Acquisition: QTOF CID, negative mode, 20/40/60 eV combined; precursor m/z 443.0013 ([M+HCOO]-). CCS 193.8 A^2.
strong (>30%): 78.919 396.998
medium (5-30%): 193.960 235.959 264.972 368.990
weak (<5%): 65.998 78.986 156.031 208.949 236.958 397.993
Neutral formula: C14H15BrN4O3S. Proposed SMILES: CC1(NC(=O)c2cn(-c3cccc(Br)c3)nn2)CCS(=O)(=O)C1.
